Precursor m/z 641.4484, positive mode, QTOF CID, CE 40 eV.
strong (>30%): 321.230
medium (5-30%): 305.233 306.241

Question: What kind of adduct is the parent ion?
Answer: [2M+H]+
Question: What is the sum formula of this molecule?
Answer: C17H28N4O2
Question: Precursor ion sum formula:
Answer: C34H57N8O4+
Question: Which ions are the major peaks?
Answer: 321.230 C17H29N4O2+
Question: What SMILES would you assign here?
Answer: CCC(=O)N1CCCN(Cc2noc(C3CCCCC3)n2)CC1
